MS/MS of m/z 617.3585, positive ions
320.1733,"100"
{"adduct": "[2M+Na]+", "neutral_mass": "297.1841", "formula": "C18H23N3O", "precursor_ion": "C36H46N6NaO2+", "instrument": "Bruker timsTOF Pro 2", "collision_energy": "20 eV", "ccs": "237.8"}
